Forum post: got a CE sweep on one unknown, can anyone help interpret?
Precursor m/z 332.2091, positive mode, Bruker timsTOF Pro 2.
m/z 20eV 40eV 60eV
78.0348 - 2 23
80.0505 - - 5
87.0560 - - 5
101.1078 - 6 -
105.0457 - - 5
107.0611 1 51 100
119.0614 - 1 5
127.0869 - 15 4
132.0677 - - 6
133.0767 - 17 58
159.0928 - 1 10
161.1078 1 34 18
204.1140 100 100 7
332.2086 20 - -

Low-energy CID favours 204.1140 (C11H14N3O+), whereas high-energy CID favours 107.0611 (C6H7N2+).
So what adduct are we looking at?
[M+H]+
Product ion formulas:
204.1140 C11H14N3O+, 161.1078 C10H13N2+, 159.0928 C10H11N2+, 133.0767 C8H9N2+, 127.0869 C6H11N2O+, 107.0611 C6H7N2+, 78.0348 C5H4N+
So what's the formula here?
C17H25N5O2
Any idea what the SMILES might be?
C1(=O)NCCN(C(=O)NC2CCN(c3ccccn3)CC2)C1CC
